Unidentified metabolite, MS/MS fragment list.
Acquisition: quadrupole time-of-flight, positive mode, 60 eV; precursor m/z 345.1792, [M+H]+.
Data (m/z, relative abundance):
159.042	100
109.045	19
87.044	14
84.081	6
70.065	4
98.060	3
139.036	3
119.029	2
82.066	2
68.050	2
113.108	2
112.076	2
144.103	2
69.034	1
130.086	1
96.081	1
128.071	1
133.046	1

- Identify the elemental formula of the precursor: C17H24F3N2O2+
- Interpreted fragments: 159.042 C8H6F3+; 109.045 C7H6F+; 87.044 C4H7O2+
- Write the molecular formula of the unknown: C17H23F3N2O2
- IHD? 6
- What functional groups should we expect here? carboxylic acid, tertiary amine, benzene ring, trifluoromethyl
- Compound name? 4-(4-{[4-(trifluoromethyl)phenyl]methyl}-1,4-diazepan-1-yl)butanoic acid
- SMILES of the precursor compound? O=C(O)CCCN1CCCN(Cc2ccc(C(F)(F)F)cc2)CC1
